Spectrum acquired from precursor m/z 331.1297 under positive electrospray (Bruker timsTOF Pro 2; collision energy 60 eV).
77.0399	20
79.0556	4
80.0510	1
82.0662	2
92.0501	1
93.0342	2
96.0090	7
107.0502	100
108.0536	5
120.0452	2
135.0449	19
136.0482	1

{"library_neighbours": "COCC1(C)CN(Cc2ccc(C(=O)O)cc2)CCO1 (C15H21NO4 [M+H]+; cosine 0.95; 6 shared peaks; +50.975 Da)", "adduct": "[M+H]+", "formula": "C17H18N2O5", "fragments": "135.0449 C8H7O2+; 107.0502 C7H7O+; 77.0399 C6H5+", "diagnostic_ions": "77.0399 = phenyl", "groups": "carboxylic acid, amide, benzene ring", "smiles": "CN(Cc1ccc(C(=O)O)cc1)C(=O)c1ncoc1C1CCCO1"}
